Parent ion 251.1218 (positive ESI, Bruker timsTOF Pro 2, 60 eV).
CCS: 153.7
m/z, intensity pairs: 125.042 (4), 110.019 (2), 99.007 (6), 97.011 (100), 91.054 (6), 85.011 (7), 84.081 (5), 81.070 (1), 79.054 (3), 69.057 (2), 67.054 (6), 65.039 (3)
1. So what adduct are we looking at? [M+H-CH3OH]+
2. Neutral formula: C14H22N2O2S
3. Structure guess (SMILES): COC1(CNC(=O)NCC(C)c2ccsc2)CCC1
